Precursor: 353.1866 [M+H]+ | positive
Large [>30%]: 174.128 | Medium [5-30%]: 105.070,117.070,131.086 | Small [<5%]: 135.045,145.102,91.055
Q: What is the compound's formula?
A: C21H24N2O3
Q: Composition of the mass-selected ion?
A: C21H25N2O3+
Q: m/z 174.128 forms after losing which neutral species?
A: C9H9NO3
Q: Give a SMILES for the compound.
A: CC(C(=O)NCc1ccc(C(=O)O)cc1)N1CCCc2ccccc2C1
Q: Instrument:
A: Bruker timsTOF Pro 2
Q: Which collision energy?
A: 40 eV
Q: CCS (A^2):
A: 188.4
